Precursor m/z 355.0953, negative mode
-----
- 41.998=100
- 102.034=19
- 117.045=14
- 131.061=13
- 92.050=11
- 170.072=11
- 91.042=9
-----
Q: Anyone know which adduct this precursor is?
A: [M-H]-
Q: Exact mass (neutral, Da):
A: 356.1040
Q: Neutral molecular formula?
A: C18H17ClN4O2
Q: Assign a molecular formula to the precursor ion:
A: C18H16ClN4O2-
Q: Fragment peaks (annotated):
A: 170.072 C10H8N3-; 102.034 C7H4N-; 41.998 CNO-
Q: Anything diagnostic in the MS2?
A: 41.998 = cyanate
Q: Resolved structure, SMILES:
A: COc1cc(Cl)cc(C(=O)NCCc2cnn(-c3ccccc3)n2)c1
Q: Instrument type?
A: Orbitrap ID-X
Q: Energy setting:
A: 60% (normalized)
